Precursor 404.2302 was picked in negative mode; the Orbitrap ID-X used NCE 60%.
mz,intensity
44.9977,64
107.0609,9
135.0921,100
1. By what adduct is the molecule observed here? [M+HCOO]-
2. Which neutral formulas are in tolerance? C19H29N5O2 (-0.4 ppm), C16H30FN5O3 (-3.5 ppm), C17H34N3O3P (-5.0 ppm); 11 CHNOPSFCl formulas within 5 ppm
3. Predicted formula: C19H29N5O2
4. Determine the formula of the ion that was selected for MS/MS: C20H30N5O4-
5. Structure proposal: O=C(Cc1n[nH]c2c1CCCC2)NC1CCCN(C(=O)N2CCCC2)C1
